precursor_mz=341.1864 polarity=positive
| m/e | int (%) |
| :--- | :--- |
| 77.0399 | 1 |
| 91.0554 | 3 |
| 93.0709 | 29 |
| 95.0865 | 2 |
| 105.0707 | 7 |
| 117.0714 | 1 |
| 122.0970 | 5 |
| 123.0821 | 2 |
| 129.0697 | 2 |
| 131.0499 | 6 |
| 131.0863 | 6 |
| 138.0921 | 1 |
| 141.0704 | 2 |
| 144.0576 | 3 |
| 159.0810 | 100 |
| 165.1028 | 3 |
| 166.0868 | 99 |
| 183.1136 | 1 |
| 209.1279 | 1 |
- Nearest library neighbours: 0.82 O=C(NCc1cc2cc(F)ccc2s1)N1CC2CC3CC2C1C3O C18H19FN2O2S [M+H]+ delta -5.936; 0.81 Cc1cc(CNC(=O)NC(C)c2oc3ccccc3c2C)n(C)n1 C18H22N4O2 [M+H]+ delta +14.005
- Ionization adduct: [M+H]+
- MolecularFormula: C20H24N2O3
- Top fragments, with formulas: 166.0868 C9H12NO2+; 159.0810 C11H11O+; 131.0863 C10H11+; 105.0707 C8H9+; 93.0709 C7H9+
- Which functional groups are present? alcohol; urea; benzene ring; pyrrolidine; furan
- Candidate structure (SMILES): Cc1c(C(C)NC(=O)N2CC3CC4CC3C2C4O)oc2ccccc12
- Instrument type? Bruker timsTOF Pro 2
- CE: 40 eV
- CCS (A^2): 259.1
